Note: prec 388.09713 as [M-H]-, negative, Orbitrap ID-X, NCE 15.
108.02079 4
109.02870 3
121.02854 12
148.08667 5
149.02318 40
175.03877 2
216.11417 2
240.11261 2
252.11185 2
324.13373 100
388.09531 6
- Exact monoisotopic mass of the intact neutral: 389.1045
- Candidate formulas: C18H19N3O5S (-0.3 ppm), C18H25ClFNOS2 (-1.6 ppm), C17H17FN5O3P (-2.3 ppm), C15H17F6NO4 (-4.6 ppm); 76 CHNOPSFCl formulas within 5 ppm
- What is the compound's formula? C18H19N3O5S
- Tentative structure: CC1Oc2ccccc2OC1C(=O)Nc1ccc2c(c1)N(C)S(=O)(=O)N2C
